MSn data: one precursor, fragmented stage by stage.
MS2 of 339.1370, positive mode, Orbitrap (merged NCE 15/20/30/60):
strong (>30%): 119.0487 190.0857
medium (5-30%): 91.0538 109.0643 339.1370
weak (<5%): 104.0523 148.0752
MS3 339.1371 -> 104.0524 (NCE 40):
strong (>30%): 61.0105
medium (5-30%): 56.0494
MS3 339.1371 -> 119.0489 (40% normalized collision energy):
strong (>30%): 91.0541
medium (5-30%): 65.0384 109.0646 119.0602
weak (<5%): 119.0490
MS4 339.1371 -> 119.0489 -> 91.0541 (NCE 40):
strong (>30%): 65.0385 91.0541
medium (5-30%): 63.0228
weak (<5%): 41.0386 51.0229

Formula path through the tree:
C16H23N2O4S+ -(C12H13NO4)-> C4H10NS+
C16H23N2O4S+ -(C8H16N2O3S)-> C8H7O+ -(CO)-> C7H7+
What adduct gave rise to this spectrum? [M+H]+. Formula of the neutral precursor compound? C16H22N2O4S. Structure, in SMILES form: CSCCC(NC(=O)CCNC(=O)c1ccc(C)cc1)C(=O)O.
